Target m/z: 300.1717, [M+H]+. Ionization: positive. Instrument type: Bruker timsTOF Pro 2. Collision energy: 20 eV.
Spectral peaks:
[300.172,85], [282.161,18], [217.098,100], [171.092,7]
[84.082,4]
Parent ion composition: C17H22N3O2+. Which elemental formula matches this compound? C17H21N3O2. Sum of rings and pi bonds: 9. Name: [(2S)-1-[4-(dimethylamino)quinoline-2-carbonyl]pyrrolidin-2-yl]methanol. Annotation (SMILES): CN(C)c1cc(C(=O)N2CCCC2CO)nc2ccccc12.
